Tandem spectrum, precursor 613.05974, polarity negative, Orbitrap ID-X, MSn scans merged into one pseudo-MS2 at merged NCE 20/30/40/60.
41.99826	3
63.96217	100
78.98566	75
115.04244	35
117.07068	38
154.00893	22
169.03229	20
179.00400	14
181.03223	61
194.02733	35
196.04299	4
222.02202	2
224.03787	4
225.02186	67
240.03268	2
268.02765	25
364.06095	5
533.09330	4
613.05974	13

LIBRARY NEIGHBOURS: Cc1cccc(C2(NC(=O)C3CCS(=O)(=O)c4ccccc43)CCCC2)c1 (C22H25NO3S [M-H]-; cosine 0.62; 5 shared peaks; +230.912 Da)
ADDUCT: [M-H]-
CANDIDATE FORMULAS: C31H21Cl2N4O4P (-1.2 ppm), C29H24Cl2N2O7S (-1.8 ppm), C30H18F4O8S (+1.9 ppm); 577 CHNOPSFCl formulas within 5 ppm
FORMULA: C29H24Cl2N2O7S
FRAGMENTS: 181.03223 C9H9O2S-; 78.98566 CH3O2S-; 63.96217 O2S-
SMILES: CS(=O)(=O)c1cccc(CC(NC(=O)c2c(Cl)cc3c(c2Cl)CCN(C(=O)c2ccc4ccoc4c2)C3)C(=O)O)c1
NAME: Lifitegrast
